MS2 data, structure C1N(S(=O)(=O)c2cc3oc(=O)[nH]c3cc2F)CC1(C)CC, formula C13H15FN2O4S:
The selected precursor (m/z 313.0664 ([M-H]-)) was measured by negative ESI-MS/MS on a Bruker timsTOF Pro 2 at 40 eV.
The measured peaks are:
DOMINANT (above 30% of base peak): 151.007
INTERMEDIATE (5-30%): 214.969 [C7H2FNO4S-] 313.067 [C13H14FN2O4S-]
MINOR (below 5%): 167.002 242.988 [C8H4FN2O4S-]
CCS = 167.3
